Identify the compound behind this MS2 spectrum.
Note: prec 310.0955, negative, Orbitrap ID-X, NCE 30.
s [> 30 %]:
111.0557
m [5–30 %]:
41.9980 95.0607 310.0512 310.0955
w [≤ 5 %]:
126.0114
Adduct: [M-H]-
Formula: C14H18ClN3O3
Smiles: CCOC(=O)N1CCN(C(=O)Nc2cccc(Cl)c2)CC1
